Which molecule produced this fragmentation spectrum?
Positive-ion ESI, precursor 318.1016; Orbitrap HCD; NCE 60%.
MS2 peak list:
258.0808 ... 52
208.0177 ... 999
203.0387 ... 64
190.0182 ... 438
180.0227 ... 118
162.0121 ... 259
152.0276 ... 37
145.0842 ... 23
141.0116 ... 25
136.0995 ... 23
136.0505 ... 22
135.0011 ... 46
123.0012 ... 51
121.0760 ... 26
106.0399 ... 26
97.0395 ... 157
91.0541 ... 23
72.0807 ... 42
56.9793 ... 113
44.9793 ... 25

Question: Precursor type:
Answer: [M+H]+
Question: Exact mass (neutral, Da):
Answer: 317.0946
Question: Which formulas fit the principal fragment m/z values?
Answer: 208.0177 C8H6N3O2S+; 162.0121 C7H4N3S+; 97.0395 C4H5N2O+
Question: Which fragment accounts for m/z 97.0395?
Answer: C4H5N2O+
Question: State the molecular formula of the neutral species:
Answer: C14H15N5O2S
Question: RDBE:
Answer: 10
Question: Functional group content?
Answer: amide; lactam; piperazine; thiazole; pyrimidine
Question: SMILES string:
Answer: CC1CN(C(=O)c2csc(-c3ncccn3)n2)CC(=O)N1C
